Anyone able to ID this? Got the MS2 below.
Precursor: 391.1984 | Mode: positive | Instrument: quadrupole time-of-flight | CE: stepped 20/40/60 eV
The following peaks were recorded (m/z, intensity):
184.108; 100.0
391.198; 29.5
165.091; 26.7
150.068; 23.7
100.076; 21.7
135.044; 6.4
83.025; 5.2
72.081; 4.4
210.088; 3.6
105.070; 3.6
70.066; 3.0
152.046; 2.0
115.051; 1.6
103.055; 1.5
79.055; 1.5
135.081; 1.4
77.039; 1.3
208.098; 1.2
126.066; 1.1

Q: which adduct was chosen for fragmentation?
[M+H]+
Which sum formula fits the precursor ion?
C19H27N4O5+
Label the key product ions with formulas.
184.108 C8H14N3O2+, 165.091 C10H13O2+, 150.068 C7H8N3O+
Anyone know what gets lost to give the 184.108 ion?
C11H13NO3
Can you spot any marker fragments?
100.076 = methylene-morpholinium
Molecular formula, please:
C19H26N4O5
Degree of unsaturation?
9
What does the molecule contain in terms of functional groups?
methoxy; urea; benzene ring; morpholine
Can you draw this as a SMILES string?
COc1ccc(OC)c(CCNC(=O)N2CC(C)OC(c3nc(C)no3)C2)c1
